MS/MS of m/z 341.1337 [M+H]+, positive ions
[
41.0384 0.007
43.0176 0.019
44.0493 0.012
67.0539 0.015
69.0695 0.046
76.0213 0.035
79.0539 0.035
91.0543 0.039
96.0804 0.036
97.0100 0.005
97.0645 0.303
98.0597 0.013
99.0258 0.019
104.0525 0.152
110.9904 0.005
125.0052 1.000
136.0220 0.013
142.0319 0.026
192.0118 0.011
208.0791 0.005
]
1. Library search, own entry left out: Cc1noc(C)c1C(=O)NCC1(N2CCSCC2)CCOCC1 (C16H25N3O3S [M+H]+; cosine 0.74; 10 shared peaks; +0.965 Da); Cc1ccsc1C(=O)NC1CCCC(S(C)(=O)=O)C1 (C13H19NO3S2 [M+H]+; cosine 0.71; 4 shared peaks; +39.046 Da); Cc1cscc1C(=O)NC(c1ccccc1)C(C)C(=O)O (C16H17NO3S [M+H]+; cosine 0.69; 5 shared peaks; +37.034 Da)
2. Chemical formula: C16H24N2O2S2
3. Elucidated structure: Cc1csc(C(=O)NCC2(N3CCSCC3)CCOCC2)c1
4. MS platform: Orbitrap ID-X
5. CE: NCE 60
